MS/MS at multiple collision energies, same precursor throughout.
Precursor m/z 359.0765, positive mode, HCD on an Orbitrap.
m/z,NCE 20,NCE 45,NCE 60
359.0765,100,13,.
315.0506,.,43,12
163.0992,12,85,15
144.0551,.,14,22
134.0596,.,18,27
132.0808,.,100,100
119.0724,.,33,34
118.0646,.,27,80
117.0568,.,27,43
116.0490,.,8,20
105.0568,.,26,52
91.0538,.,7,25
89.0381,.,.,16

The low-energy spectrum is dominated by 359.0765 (C16H15ClF3N2O2+), the high-energy spectrum by 132.0808 (C9H10N+).
Determine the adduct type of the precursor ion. [M+H]+
Assigned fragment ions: 315.0506 C14H11ClF3N2O+; 163.0992 C10H13NO+; 134.0596 C8H8NO+; 132.0808 C9H10N+; 119.0724 C8H9N+; 118.0646 C8H8N+; 117.0568 C8H7N+; 116.0490 C8H6N+
What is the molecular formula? C16H14ClF3N2O2
Propose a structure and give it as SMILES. FC(F)(F)c1cnc(Oc2ccc(N3CCOCC3)cc2)c(Cl)c1
